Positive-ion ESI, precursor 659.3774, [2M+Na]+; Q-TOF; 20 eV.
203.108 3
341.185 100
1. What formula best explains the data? C18H26N2O3
2. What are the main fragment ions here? 341.185 C18H26N2NaO3+
3. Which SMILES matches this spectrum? COc1ccc(NC(=O)CCN2CCOC3CCCCC32)cc1
